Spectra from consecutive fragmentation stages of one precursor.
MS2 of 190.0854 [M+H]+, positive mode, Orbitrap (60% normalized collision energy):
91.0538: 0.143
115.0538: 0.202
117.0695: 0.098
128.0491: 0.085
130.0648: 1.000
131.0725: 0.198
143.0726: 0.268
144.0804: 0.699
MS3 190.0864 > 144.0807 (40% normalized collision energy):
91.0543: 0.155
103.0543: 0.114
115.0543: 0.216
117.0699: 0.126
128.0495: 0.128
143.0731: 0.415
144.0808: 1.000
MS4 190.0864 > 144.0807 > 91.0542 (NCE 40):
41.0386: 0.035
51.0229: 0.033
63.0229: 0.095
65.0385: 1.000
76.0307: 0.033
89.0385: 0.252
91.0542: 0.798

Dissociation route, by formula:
C11H12NO2+ -(CH2O2)-> C10H10N+ -(C3H3N)-> C7H7+
{"formula": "C11H11NO2", "smiles": "Cc1cc2ccccc2n1CC(=O)O"}
